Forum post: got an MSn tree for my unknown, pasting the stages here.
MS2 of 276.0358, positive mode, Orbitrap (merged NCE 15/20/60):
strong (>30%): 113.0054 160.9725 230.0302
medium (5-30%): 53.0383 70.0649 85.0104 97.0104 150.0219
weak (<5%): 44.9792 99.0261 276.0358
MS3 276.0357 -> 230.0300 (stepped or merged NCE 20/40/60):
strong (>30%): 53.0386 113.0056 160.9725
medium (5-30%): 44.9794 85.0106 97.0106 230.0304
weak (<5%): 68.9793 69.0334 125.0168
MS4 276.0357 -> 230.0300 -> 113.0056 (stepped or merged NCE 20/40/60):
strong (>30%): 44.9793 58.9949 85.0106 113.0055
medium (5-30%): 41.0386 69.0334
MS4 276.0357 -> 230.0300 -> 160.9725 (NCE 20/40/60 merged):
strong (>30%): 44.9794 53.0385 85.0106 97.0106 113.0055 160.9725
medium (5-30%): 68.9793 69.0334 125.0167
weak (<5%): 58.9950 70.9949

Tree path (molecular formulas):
C10H14NO4S2+ -(CH2O2)-> C9H12NO2S2+ -(C4H7N)-> C5H5O2S2+
Question: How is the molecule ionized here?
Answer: [M+H]+
Question: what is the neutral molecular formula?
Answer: C10H13NO4S2
Question: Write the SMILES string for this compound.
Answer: Cc1ccc(S(=O)(=O)N2CCCC2C(=O)O)s1
Question: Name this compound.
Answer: 1-[(5-methylthiophen-2-yl)sulfonyl]pyrrolidine-2-carboxylic acid
